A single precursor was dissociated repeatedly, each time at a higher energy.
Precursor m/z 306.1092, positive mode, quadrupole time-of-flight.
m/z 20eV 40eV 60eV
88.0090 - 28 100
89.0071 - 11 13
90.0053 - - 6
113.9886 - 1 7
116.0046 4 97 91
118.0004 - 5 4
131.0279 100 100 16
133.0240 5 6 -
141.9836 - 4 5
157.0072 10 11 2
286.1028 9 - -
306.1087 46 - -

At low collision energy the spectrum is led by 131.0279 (C4H7N2OS+); at high energy, 88.0090 (C2H4N2S+) takes over.
Adduct	[M+H]+
Formula	C12H17F2N3O2S
Smiles	COc1cnc(NC(=O)NCCC2CCC(F)(F)C2)s1
